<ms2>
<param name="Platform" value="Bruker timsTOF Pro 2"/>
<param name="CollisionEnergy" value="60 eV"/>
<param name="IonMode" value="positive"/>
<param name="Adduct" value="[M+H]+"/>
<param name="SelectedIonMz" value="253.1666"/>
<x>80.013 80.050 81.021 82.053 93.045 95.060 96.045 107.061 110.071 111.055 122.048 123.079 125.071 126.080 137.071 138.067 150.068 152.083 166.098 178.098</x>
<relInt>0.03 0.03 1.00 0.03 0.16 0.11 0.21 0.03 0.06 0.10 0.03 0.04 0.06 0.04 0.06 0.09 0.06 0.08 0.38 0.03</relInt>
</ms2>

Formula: C12H20N4O2
Smiles: COc1nc(C)nc(NCC(C)(C)C(N)=O)c1C
